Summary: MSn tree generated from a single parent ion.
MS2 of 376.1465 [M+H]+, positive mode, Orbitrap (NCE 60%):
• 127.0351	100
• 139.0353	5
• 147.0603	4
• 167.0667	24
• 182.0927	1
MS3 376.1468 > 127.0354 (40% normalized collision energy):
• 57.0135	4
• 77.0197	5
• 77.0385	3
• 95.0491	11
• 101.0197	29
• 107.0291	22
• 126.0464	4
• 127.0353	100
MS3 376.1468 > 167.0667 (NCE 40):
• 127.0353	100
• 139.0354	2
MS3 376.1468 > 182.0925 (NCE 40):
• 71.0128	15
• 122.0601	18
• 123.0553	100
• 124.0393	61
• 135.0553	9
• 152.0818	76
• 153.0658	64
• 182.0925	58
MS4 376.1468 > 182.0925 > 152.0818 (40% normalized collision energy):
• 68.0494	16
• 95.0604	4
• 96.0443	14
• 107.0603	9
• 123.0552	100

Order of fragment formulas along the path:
C19H20F2N3O3+ -(C12H15N3O3)-> C7H5F2+
C19H20F2N3O3+ -(C9H11N3O3)-> C10H9F2+
C19H20F2N3O3+ -(C11H8F2O)-> C8H12N3O2+ -(CH2O)-> C7H10N3O+
- Assigned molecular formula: C19H19F2N3O3
- Write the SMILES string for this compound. O=C(NCc1nc2c(c(=O)[nH]1)COCC2)C1(c2c(F)cccc2F)CCC1
